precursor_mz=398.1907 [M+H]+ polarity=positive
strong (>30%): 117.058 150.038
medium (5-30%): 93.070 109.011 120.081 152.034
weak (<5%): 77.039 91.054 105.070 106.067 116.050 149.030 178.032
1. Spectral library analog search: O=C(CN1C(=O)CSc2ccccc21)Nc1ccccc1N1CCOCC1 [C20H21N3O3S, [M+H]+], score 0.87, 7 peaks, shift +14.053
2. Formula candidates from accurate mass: C22H27N3O2S (+2.6 ppm), C19H26ClF2N5 (-2.7 ppm), C24H25F2NO2 (-4.8 ppm), C17H25F2N7S (-6.5 ppm); 85 CHNOPSFCl formulas within 10 ppm
3. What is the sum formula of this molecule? C22H27N3O2S
4. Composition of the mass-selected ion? C22H28N3O2S+
5. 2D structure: CCN(CC)Cc1ccccc1CNC(=O)CN1C(=O)CSc2ccccc21
6. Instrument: Bruker timsTOF Pro 2
7. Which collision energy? 60 eV
8. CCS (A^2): 189.6
